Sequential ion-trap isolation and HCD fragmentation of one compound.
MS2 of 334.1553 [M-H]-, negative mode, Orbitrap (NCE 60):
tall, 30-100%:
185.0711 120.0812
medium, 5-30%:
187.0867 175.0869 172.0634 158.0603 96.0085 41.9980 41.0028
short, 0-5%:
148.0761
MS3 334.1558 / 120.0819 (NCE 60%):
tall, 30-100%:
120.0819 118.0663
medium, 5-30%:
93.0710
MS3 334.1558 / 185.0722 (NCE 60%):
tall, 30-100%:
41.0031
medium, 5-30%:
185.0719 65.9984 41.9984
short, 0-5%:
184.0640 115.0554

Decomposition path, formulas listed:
C20H20N3O2-, minus C12H10N2O2 gives C8H10N-
C20H20N3O2-, minus C9H11NO gives C11H9N2O-
Q: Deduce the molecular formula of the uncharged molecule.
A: C20H21N3O2
Q: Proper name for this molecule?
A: N-(3,4-DIMETHYLPHENYL)-2-[3-(4-METHYLPHENYL)-5-OXO-2,5-DIHYDRO-1H-PYRAZOL-1-YL]ACETAMIDE
Q: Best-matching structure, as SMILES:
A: Cc1ccc(-c2cc(=O)n(CC(=O)Nc3ccc(C)c(C)c3)[nH]2)cc1
